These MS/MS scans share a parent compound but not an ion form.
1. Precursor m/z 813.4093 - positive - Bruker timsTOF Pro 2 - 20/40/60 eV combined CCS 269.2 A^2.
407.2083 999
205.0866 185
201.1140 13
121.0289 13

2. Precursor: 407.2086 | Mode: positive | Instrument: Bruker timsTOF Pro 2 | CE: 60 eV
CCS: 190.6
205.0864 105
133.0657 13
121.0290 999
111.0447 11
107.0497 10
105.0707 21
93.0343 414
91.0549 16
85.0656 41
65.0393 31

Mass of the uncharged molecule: 406.2010 from 813.4093 as [2M+H]+, 406.2013 from 407.2086 as [M+H]+.
FORMULA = C23H26N4O3
FRAGMENTS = from the [2M+H]+ precursor, 407.2083 C23H27N4O3+; 205.0866 C12H13O3+
SMILES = O=C(c1cccc(OCC2CCCO2)c1)N1CCC(c2nnc3ccccn23)CC1
